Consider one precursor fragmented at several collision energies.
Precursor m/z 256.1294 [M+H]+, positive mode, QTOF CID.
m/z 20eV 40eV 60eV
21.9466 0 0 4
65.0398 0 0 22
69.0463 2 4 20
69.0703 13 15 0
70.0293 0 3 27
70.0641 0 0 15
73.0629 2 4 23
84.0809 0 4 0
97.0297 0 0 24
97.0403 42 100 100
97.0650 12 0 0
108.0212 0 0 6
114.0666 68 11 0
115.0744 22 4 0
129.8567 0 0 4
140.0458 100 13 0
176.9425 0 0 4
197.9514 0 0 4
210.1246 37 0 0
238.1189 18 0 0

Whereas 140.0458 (C5H6N3O2+) is the most intense fragment under gentle conditions, 97.0403 (C4H5N2O+) prevails under harsh ones.
FRAGMENTS	238.1189 C11H16N3O3+; 210.1246 C10H16N3O2+; 140.0458 C5H6N3O2+; 115.0744 C6H11O2+; 114.0666 C4H8N3O+; 97.0650 C6H9O+; 97.0403 C4H5N2O+; 97.0297 C5H5O2+
FORMULA	C11H17N3O4
SMILES	CCC(CC)(C(=O)O)C(=O)NC(C)c1ncon1
